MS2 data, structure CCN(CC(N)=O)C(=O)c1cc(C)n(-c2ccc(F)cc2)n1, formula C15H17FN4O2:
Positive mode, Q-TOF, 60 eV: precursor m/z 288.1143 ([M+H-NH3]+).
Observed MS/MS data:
(95.030,8.1) <C6H4F+>
(107.029,15.2)
(133.032,27.0)
(134.041,49.1)
(148.056,16.1)
(155.061,9.2)
(160.044,100.0) <C9H5FN2+>
(203.061,17.2) <C11H8FN2O+>
